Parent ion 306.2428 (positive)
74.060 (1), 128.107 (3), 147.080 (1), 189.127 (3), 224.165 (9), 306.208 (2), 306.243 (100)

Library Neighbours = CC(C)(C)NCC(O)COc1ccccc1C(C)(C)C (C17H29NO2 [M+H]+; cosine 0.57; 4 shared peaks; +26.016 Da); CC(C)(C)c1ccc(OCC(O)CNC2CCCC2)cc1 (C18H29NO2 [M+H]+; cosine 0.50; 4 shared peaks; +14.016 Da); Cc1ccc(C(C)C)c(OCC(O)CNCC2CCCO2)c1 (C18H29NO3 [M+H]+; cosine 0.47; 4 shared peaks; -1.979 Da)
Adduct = [M+H]+
Candidate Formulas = C19H31NO2 (+0.1 ppm), C14H32ClN5 (+2.9 ppm), C16H32FNO3 (-3.6 ppm); 4 CHNOPSFCl formulas within 5 ppm
Formula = C19H31NO2
Precursor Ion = C19H32NO2+
Fragments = 224.165 C13H22NO2+, 189.127 C13H17O+, 128.107 C7H14NO+
Smiles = Cc1ccc(C(C)C)c(OCC(O)CNC2CCCCC2)c1
Instrument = Orbitrap ID-X
Collision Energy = NCE 20%
